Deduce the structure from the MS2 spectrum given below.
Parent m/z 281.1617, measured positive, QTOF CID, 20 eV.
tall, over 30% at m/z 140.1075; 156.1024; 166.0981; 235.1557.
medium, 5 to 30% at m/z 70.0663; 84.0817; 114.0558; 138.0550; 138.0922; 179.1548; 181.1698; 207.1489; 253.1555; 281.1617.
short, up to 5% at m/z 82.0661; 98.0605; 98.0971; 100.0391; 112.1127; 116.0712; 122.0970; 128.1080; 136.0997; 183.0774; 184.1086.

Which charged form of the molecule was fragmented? [M+H]+. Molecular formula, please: C13H20N4O3. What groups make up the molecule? carboxylic acid; amide; pyrrolidine. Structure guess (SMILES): CC(C)CCn1cc(C(=O)N2CCCC2C(=O)O)nn1. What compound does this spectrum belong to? (2R)-1-[1-(3-methylbutyl)-1H-1,2,3-triazole-4-carbonyl]pyrrolidine-2-carboxylic acid.
